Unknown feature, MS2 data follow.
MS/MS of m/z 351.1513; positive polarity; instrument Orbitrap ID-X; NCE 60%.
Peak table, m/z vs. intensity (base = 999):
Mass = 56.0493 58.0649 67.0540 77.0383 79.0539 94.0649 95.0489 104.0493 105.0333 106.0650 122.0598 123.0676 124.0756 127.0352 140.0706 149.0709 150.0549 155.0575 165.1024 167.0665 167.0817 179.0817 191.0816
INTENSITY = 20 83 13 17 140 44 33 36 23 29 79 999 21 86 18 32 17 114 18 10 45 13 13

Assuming [M+H]+, subtracting the adduct gives 351.1513 - 1.0073 = 350.1440 Da for the neutral.
The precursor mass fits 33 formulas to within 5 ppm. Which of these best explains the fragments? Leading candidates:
C18H20F2N2O3 -0.5 ppm, 100%
C13H21ClF2N6O +1.9 ppm, 99%
C11H20F2N8OS -2.5 ppm, 100%
C13H18N8O4 -3.1 ppm, 95%
C15H21F3N2O4 -3.8 ppm, 99%
Fragment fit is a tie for C18H20F2N2O3 and C11H20F2N8OS. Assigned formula C18H20F2N2O3 (-0.5 ppm, RDBE 9).
Observed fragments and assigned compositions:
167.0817 C8H11N2O2+, loss of C10H10F2O
149.0709 C8H9N2O+, loss of C10H12F2O2
127.0352 C7H5F2+, loss of C11H16N2O3
123.0676 C7H9NO+, loss of C11H12F2NO2
122.0598 C7H8NO+, loss of C11H13F2NO2
104.0493 C7H6N+, loss of C11H15F2NO3
94.0649 C6H8N+, loss of C12H13F2NO3
58.0649 C3H8N+, loss of C15H13F2NO3
Pieces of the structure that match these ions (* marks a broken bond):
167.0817 *NC(=O)c1cc(CC)[nH]c(=O)c1
127.0352 *C(*)c1c(F)cccc1F
123.0676 *c1cc(CC)[nH]c(=O)c1
122.0598 *c1cc(CC)[nH]c(=O)c1
The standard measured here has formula C18H20F2N2O3 and structure CCc1cc(C(=O)NC(CC)C(O)c2c(F)cccc2F)cc(=O)[nH]1.
